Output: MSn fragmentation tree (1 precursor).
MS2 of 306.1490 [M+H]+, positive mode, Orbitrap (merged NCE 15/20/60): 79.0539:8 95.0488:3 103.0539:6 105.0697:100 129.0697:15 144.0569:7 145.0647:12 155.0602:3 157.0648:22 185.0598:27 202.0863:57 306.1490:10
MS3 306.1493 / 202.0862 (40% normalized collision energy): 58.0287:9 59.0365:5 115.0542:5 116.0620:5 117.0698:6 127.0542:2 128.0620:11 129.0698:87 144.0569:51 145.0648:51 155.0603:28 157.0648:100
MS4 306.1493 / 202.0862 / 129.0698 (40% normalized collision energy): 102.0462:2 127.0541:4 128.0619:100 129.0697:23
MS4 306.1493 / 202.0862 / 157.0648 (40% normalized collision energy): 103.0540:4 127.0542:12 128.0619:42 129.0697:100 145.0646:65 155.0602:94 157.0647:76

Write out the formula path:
C20H20NO2+, minus C8H8 gives C12H12NO2+, minus C2H3NO2 gives C10H9+
C20H20NO2+, minus C8H8 gives C12H12NO2+, minus CH3NO gives C11H9O+
{"formula": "C20H19NO2", "name": "2-(1-naphthyloxy)-N-(1-phenylethyl)acetamide", "smiles": "CC(NC(=O)COc1cccc2ccccc12)c1ccccc1"}
